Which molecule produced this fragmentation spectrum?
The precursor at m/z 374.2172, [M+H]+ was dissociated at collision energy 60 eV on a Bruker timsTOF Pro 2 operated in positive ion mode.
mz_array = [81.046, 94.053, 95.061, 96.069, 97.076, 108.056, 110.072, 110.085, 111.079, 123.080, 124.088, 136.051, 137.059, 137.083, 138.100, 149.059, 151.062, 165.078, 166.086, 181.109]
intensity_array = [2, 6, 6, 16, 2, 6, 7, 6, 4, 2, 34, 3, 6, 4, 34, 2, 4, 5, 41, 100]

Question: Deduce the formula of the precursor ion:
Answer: C17H27F3N5O+
Question: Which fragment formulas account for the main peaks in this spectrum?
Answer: 181.109 C8H13N4O+; 166.086 C7H11F3N+; 165.078 C7H9N4O+; 137.059 C6H8F3+; 108.056 C5H6N3+
Question: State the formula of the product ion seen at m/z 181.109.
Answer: C8H13N4O+
Question: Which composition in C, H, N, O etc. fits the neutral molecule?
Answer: C17H26F3N5O
Question: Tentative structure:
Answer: CN(C)c1ncc(CNC(=O)N2CCC(C(F)(F)F)C3(CCC3)C2)n1C
